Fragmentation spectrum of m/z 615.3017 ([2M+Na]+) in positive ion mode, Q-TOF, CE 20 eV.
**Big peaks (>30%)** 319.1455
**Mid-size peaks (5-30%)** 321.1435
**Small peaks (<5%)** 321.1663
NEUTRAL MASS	296.1558
FORMULA	C15H24N2O2S
